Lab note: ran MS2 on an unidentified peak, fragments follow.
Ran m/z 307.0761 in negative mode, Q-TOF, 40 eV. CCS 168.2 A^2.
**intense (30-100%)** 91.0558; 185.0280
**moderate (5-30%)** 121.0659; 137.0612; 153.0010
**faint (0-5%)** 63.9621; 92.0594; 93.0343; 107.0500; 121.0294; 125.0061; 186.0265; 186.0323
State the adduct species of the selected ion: [M-H]-
Ion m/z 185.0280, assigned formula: C8H9O3S-
So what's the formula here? C14H16N2O4S
Count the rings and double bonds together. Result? 8
Contained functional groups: methoxy, sulfonamide, benzene ring
SMILES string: COCc1ccccc1S(=O)(=O)Nc1nocc1C1CC1
Any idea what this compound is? N-(4-cyclopropyl-1,2-oxazol-3-yl)-2-(methoxymethyl)benzene-1-sulfonamide
